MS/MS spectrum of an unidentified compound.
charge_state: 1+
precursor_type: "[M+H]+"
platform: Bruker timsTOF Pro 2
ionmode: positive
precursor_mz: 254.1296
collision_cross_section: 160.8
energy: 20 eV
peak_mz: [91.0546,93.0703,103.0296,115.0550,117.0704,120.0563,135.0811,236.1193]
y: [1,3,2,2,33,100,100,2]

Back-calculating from [M+H]+, 254.1296 - 1.0073 yields a neutral mass of 253.1223 Da.
Mass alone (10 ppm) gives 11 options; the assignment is C15H15N3O, error +3.2 ppm, RDBE 10.
Can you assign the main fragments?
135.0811 C9H11O+, loss of C6H5N3
120.0563 C6H6N3+, loss of C9H10O
117.0704 C9H9+, loss of C6H7N3O
93.0703 C7H9+, loss of C8H7N3O
Which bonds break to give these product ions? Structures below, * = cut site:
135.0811 *C(C)(CO)c1ccccc1
120.0563 *Nc1ccc(C#N)cn1
117.0704 *CC(*)(C)c1ccccc1
The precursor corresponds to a C15H15N3O species with structure CC(CO)(Nc1ccc(C#N)cn1)c1ccccc1.
